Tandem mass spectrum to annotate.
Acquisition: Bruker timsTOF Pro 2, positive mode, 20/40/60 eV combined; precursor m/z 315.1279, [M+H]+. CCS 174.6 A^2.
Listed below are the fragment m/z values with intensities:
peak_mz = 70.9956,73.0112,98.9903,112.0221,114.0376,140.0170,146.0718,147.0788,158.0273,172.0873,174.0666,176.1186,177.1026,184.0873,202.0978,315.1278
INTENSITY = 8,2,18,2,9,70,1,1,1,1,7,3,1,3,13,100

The [M+H]+ assignment implies a neutral mass of 315.1279 - 1.0073 = 314.1206 Da.
Accurate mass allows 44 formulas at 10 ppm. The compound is C16H18N4OS (+1.6 ppm, 10 rings plus double bonds).
Formulas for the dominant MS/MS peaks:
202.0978 C11H12N3O+, loss of C5H7NS
176.1186 C10H14N3+, loss of C6H5NOS
174.0666 C9H8N3O+, loss of C7H11NS
140.0170 C6H6NOS+, loss of C10H13N3
114.0376 C5H8NS+, loss of C11H11N3O
Suggested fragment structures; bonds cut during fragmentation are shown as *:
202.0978 *C(=O)Nc1nc2cc(C)ccc2n1CC
176.1186 *Nc1nc2cc(C)ccc2n1CC
174.0666 *C(=O)Nc1nc2cc(C)ccc2n1*
140.0170 *C(=O)c1nc(C)sc1C
Formula C16H18N4OS - structure O=C(Nc1nc2cc(C)ccc2n1CC)c1nc(C)sc1C.
